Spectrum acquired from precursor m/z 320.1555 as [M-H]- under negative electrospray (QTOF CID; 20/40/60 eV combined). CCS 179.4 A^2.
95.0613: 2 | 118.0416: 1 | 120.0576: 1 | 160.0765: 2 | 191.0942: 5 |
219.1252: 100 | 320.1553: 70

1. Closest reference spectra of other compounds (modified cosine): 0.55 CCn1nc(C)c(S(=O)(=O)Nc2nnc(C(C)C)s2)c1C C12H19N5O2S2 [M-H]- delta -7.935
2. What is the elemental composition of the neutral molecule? C15H23N5OS
3. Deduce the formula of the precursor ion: C15H22N5OS-
4. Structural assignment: CCn1cc(C2OCCCC2Nc2nc(C(C)C)ns2)cn1
5. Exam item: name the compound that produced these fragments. N-[(2R,3S)-2-(1-ethyl-1H-pyrazol-4-yl)oxan-3-yl]-3-(propan-2-yl)-1,2,4-thiadiazol-5-amine
